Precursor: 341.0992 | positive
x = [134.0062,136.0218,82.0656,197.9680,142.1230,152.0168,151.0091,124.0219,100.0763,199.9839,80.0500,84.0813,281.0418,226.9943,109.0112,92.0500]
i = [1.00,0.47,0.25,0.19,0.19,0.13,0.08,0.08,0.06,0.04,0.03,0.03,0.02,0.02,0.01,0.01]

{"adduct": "[M+H]+", "neutral_mass": "340.0915", "candidate_formulas": "C7H13F5N6O4 (+0.2 ppm), C15H20N2O3S2 (+1.1 ppm), C12H18F6O2S (-3.7 ppm), C14H16F4O5 (-4.3 ppm), C17H21ClO3S (+5.7 ppm); 93 CHNOPSFCl formulas within 10 ppm", "formula": "C15H20N2O3S2", "fragments": "199.9839 C7H6NO2S2+, 197.9680 C7H4NO2S2+, 142.1230 C8H16NO+, 136.0218 C7H6NS+, 134.0062 C7H4NS+, 100.0763 C5H10NO+, 82.0656 C5H8N+", "diagnostic_ions": "84.0813 = tetrahydropyridinium (piperidine type)", "groups": "sulfonamide, pyridine, piperidine, thiophene", "smiles": "CCCOC1CCCN(S(=O)(=O)c2cnc3ccsc3c2)C1", "name": "3-propoxy-1-{thieno[3,2-b]pyridine-6-sulfonyl}piperidine", "instrument": "Bruker timsTOF Pro 2", "collision_energy": "40 eV", "ccs": "175.0"}
